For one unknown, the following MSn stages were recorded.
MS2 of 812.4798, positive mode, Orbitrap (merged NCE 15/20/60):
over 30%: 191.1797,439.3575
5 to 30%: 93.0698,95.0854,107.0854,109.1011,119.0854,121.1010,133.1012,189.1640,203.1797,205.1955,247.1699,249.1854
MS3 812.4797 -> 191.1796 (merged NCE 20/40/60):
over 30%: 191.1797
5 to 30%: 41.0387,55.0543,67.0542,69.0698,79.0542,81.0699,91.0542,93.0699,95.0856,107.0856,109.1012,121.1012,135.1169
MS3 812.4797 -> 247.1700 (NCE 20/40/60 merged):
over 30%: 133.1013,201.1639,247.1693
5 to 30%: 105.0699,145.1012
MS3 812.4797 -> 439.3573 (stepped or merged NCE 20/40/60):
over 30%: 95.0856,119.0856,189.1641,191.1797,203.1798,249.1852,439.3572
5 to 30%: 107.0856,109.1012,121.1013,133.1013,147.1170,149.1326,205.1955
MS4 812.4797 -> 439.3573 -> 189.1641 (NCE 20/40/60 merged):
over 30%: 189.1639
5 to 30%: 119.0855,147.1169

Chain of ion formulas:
C42H70NO14+ -(C28H47NO14)-> C14H23+
C42H70NO14+ -(C26H47NO12)-> C16H23O2+
C42H70NO14+ -(C12H23NO12)-> C30H47O2+ -(C16H26O2)-> C14H21+
1. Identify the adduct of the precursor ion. [M+NH4]+
2. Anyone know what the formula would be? C42H66O14
3. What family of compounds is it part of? Lipids and lipid-like molecules > Prenol lipids > Terpene glycosides
4. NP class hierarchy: Terpenoids; Triterpenoids; Oleanane triterpenoids
5. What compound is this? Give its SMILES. CC1(C)CCC2(C(=O)OC3OC(CO)C(O)C(O)C3O)CCC3(C)C(=CCC4C5(C)CCC(OC6OC(C(=O)O)C(O)C(O)C6O)C(C)(C)C5CCC43C)C2C1
6. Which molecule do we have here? Wedelin
7. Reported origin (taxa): Panax japonicus, Chenopodium quinoa and others
